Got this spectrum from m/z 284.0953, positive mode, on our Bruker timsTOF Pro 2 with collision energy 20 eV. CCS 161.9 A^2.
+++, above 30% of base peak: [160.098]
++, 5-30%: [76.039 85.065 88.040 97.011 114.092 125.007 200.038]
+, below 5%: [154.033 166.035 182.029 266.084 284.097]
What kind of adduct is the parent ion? [M+H]+
Which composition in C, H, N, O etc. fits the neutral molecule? C13H17NO4S
Exercise: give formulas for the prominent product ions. 200.038 C8H10NO3S+; 160.098 C7H14NO3+; 125.007 C6H5OS+; 114.092 C6H12NO+; 97.011 C5H5S+; 88.040 C3H6NO2+; 85.065 C5H9O+; 76.039 C2H6NO2+
Give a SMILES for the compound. O=C(O)CN(C(=O)Cc1cccs1)C1CCOCC1
